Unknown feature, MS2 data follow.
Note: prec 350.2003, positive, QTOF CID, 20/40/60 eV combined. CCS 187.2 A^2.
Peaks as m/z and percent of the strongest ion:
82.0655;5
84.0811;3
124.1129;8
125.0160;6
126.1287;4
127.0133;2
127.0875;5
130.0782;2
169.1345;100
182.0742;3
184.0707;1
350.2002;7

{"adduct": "[M+H]+", "diagnostic_ions": "125.0160 = chlorobenzyl", "formula": "C19H28ClN3O", "smiles": "C(NC(=O)N1CC(Cc2ccccc2Cl)C1)C1CCN(CCC)C1"}
